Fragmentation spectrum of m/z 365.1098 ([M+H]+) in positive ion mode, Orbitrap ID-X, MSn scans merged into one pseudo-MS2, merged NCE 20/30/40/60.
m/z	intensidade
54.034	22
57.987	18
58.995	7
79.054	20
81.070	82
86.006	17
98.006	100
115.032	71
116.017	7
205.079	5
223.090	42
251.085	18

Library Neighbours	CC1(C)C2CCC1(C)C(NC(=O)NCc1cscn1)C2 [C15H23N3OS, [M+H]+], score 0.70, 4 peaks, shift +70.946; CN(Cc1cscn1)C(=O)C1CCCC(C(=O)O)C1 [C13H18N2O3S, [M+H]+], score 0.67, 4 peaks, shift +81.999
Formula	C16H20N4O2S2
Fragments	251.085 C12H15N2O2S+; 223.090 C11H15N2OS+; 115.032 C4H7N2S+; 98.006 C4H4NS+; 86.006 C3H4NS+; 81.070 C6H9+; 79.054 C6H7+; 54.034 C3H4N+
Name	(1r,4r)-N1,N4-bis[(1,3-thiazol-2-yl)methyl]cyclohexane-1,4-dicarboxamide
Smiles	O=C(NCc1nccs1)C1CCC(C(=O)NCc2nccs2)CC1
